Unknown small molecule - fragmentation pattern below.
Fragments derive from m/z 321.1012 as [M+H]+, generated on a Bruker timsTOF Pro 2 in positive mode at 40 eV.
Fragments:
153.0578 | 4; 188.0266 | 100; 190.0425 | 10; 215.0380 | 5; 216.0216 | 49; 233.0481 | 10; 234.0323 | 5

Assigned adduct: [M+H]+. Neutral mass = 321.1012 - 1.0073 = 320.0939 Da.
75 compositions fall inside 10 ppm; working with C16H17ClN2O3 (+3.6 ppm; RDBE 9).
Major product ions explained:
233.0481 C12H10ClN2O+, loss of C4H8O2
216.0216 C12H7ClNO+, loss of C4H11NO2
215.0380 C12H8ClN2+, loss of C4H10O3
190.0425 C11H9ClN+, loss of C5H9NO3
188.0266 C11H7ClN+, loss of C5H11NO3
Identification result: 2-chloro-N-(1,3-dihydroxy-2-methylpropan-2-yl)-5-(pyridin-2-yl)benzamide (C16H17ClN2O3) with SMILES c1c(-c2ccccn2)ccc(Cl)c1C(=O)NC(C)(CO)CO.
